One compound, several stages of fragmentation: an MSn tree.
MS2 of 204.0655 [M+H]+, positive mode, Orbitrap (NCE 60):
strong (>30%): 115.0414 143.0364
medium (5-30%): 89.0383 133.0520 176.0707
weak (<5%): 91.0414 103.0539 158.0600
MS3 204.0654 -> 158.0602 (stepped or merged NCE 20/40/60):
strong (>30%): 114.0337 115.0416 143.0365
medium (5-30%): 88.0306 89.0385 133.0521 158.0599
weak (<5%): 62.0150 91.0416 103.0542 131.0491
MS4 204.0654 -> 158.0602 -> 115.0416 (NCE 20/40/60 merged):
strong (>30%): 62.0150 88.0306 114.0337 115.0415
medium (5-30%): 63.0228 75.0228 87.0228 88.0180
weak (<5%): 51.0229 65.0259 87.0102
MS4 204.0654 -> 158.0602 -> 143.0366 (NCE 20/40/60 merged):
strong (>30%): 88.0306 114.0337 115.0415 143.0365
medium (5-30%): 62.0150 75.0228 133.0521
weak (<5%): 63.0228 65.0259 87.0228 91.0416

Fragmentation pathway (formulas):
C11H10NO3+ -(CH2O2)-> C10H8NO+ -(C2H3O)-> C8H5N+
C11H10NO3+ -(CH2O2)-> C10H8NO+ -(CH3)-> C9H5NO+
1. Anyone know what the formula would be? C11H9NO3
2. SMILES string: O=C(O)c1cc2ccccc2c(OC)n1
